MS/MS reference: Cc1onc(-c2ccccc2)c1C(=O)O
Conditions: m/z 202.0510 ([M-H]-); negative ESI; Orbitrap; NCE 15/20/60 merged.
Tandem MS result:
158.060|1.00 C10H8NO-, 82.029|0.55 C4H4NO-, 116.050|0.16 C8H6N-, 40.019|0.07, 55.018|0.06, 202.050|0.06 C11H8NO3-, 115.042|0.03 C8H5N-, 41.003|0.03, 65.998|0.02 C3NO-, 131.050|0.02
